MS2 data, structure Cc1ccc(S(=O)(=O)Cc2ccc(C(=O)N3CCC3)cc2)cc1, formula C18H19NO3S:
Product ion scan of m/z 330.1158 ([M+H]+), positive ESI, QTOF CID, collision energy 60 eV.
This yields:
89.039 = 0.207
90.047 = 1.000
104.062 = 0.022
118.042 = 0.874
147.069 = 0.023
175.100 = 0.036
Collision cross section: 186.1
